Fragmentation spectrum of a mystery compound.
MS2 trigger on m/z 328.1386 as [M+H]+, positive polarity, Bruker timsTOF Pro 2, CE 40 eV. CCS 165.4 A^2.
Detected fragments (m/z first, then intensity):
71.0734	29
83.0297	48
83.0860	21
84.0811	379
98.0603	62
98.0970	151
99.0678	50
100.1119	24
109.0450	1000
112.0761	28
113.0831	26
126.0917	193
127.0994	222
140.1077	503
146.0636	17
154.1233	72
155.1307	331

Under [M+H]+, neutral M equals 328.1386 - 1.0073 = 327.1313 Da.
For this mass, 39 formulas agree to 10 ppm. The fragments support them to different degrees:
C16H22FNO3S +2.7 ppm, 100%
C10H23FN5O2PS +5.8 ppm, 100%
C9H19F2N7O2S +7.4 ppm, 100%
C11H20F3N5OS -8.4 ppm, 100%
C16H22FNO3S and C9H19F2N7O2S tie on the fragments. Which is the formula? C16H22FNO3S (+2.7 ppm, RDBE 6).
MS2 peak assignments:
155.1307 C9H17NO+, loss of C7H6FO2S
140.1077 C8H14NO+, loss of C8H9FO2S
127.0994 C7H13NO+, loss of C9H10FO2S
109.0450 C7H6F+, loss of C9H17NO3S; fluorobenzyl
84.0811 C5H10N+, loss of C11H13FO3S; tetrahydropyridinium (piperidine type)
Thus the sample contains 2-[(3-fluorophenyl)methanesulfonyl]-1-(4-methylpiperidin-1-yl)propan-1-one (C16H22FNO3S), drawn as CC1CCN(C(=O)C(C)S(=O)(=O)Cc2cccc(F)c2)CC1.
